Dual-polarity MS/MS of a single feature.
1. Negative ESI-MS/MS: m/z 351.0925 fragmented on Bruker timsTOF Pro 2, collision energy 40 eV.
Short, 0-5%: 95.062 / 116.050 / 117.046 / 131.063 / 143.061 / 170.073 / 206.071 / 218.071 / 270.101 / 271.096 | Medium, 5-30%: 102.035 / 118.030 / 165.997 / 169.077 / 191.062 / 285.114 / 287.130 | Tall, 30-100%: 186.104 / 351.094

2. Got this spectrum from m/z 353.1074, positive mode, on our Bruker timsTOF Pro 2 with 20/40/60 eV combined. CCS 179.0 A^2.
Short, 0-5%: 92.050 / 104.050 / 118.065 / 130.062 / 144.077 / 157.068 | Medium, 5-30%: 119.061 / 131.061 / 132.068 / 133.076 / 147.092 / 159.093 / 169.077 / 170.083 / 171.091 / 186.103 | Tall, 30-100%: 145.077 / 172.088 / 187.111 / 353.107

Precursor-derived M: 352.0998 from 351.0925 as [M-H]-, 352.1001 from 353.1074 as [M+H]+.
Composition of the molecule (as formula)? C18H16N4O2S. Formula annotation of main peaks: from the [M-H]- precursor, 186.104 C11H12N3-; 165.997 C7H4NO2S-; 102.035 C7H4N-; 95.062 C5H7N2-. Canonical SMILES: Cc1cc(C)n(-c2ccccc2NS(=O)(=O)c2cccc(C#N)c2)n1.
